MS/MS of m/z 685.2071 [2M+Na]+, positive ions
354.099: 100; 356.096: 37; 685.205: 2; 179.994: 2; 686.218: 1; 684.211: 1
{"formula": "C17H18ClN3O2", "smiles": "Clc1c(N2CC=C(c3ccc(OCC)cc3)CC2)cn[nH]c1=O", "instrument": "Bruker timsTOF Pro 2", "collision_energy": "stepped 20/40/60 eV", "ccs": "275.6"}
